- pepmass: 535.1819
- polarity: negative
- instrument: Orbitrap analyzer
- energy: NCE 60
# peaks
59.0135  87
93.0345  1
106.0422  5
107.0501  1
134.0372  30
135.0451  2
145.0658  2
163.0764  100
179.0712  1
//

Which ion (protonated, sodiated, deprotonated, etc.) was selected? [M-H]-. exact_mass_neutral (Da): 536.1894. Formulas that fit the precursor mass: C26H32O12 (-0.4 ppm), C18H36N2O14S (+0.8 ppm), C21H32ClF2N6O4P (+2.3 ppm); 253 CHNOPSFCl formulas within 5 ppm. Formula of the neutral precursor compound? C26H32O12. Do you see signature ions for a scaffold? 59.0135 = acetate or sugar cross-ring ion. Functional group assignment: ester, phenol, alcohol, glycoside, benzene ring. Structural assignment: C1(O)C(Oc2ccc(COC(=O)C(O)(Cc3ccc(O)cc3)C(C)OC(C)=O)cc2)OC(CO)C(O)C1O.
